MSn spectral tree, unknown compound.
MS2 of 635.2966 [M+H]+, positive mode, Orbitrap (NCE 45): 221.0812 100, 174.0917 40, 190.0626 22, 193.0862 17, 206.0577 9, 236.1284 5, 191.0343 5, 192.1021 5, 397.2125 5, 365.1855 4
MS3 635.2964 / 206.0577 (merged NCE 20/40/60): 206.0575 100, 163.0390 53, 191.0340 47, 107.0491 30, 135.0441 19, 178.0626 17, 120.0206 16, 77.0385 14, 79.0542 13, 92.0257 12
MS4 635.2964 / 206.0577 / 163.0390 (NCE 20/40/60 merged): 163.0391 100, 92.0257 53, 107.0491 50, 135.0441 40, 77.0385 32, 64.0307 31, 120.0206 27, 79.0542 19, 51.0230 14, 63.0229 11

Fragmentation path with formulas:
C35H43N2O9+, minus C24H33N2O5 gives C11H10O4+, minus C2H3O gives C9H7O3+
Q: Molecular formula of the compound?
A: C35H42N2O9
Q: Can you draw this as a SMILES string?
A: COC(=O)C1C2CC3c4[nH]c5cc(OC)ccc5c4CCN3CC2CC(OC(=O)C=Cc2cc(OC)c(OC)c(OC)c2)C1OC
Q: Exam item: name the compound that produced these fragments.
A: rescinnamine
